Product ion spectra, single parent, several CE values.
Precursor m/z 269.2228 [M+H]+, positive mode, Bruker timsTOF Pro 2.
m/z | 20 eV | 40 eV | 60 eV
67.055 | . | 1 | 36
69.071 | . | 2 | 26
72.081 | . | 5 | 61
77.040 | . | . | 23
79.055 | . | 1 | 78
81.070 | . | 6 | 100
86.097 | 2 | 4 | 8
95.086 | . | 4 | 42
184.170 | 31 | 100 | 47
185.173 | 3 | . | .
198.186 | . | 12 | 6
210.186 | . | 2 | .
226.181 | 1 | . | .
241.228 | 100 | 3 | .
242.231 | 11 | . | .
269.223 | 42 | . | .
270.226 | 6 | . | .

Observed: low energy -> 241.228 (C14H29N2O+) base peak; high energy -> 81.070 (C6H9+) base peak.
Predicted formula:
C15H28N2O2
Connectivity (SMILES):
CC1C(=O)N(C)CCN1CCCCC1CCOCC1
Identity:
1,3-dimethyl-4-[4-(oxan-4-yl)butyl]piperazin-2-one
